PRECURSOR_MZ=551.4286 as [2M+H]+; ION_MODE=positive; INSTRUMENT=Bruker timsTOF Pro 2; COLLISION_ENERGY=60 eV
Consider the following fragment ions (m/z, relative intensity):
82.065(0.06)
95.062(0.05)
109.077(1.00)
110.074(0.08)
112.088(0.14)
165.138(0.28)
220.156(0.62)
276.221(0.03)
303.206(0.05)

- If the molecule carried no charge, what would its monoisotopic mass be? 275.2110
- What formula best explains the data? C15H25N5
- Determine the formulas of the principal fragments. 220.156 C11H18N5+, 112.088 C5H10N3+, 110.074 C5H8N3+, 109.077 C6H9N2+, 95.062 C5H7N2+
- Structure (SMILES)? Cc1n[nH]cc1CNCc1c(C)nn(C(C)(C)C)c1C
